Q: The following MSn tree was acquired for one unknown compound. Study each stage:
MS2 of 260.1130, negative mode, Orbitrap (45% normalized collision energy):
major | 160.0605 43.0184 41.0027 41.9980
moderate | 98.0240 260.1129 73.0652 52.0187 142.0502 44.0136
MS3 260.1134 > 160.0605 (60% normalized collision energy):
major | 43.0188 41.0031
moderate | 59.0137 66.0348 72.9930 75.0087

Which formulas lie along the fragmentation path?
C11H18NO6- -(C5H8O2)-> C6H10NO4-
{"adduct": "[M-H]-", "formula": "C11H19NO6", "smiles": "CC(C)(C)OC(=O)N1CC(CO)OC(C(=O)O)C1"}
